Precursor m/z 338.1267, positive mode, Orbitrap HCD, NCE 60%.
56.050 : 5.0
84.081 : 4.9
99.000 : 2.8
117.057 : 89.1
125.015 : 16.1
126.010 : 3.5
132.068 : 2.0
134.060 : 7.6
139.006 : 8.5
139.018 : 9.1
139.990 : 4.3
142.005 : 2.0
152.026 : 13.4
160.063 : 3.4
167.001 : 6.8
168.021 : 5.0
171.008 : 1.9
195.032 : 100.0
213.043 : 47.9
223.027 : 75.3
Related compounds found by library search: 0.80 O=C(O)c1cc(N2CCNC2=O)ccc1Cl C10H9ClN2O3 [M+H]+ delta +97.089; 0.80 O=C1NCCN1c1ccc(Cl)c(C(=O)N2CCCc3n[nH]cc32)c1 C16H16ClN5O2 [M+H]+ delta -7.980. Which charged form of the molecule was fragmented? [M+H]+. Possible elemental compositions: C16H20ClN3O3 (+0.3 ppm), C13H21ClFN3O4 (-3.1 ppm), C14H24FNO3S2 (+3.7 ppm), C11H20ClF4N3O2 (+4.2 ppm), C14H19N5O3S (-4.3 ppm); 29 CHNOPSFCl formulas within 5 ppm. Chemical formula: C16H20ClN3O3. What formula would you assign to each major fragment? 223.027 C10H8ClN2O2+, 213.043 C9H10ClN2O2+, 195.032 C9H8ClN2O+, 167.001 C7H4ClN2O+, 152.026 C8H7ClN+, 139.006 C6H4ClN2+, 125.015 C7H6Cl+, 117.057 C8H7N+. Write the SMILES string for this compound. CC1CCN(C(=O)c2cc(N3CCNC3=O)ccc2Cl)CC1O.
